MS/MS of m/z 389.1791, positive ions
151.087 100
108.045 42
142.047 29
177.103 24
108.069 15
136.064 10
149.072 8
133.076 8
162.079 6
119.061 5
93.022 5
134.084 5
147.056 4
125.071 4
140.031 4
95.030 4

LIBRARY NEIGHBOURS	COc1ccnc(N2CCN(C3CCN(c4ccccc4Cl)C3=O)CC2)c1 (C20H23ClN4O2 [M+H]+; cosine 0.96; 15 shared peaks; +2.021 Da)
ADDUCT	[M+H]+
CANDIDATE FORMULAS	C20H22F2N4O2 (+1.9 ppm), C20H30F2OS2 (+3.1 ppm), C12H21FN10O4 (-3.4 ppm), C11H28N6O7S (-5.7 ppm); 102 CHNOPSFCl formulas within 10 ppm
FORMULA	C20H22F2N4O2
SMILES	COc1ccnc(N2CCN(C3CCN(c4c(F)cccc4F)C3=O)CC2)c1
INSTRUMENT	Bruker timsTOF Pro 2
COLLISION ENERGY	60 eV
CCS	188.2
